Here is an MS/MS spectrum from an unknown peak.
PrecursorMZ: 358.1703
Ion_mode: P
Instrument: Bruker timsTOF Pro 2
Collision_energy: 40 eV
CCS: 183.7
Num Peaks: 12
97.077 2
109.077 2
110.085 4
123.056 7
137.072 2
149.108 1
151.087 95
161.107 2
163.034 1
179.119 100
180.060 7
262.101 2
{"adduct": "[M+H]+", "neutral_mass": "357.1623", "precursor_ion": "C18H24N5OS+", "fragments": "180.060 C8H10N3S+; 179.119 C10H15N2O+; 151.087 C8H11N2O+", "formula": "C18H23N5OS", "rdbe": "10", "groups": "aniline nitrogen, thiophene, imidazole, pyrimidine", "smiles": "CCn1ccnc1C1OCCCC1Nc1nc(C)nc2scc(C)c12"}
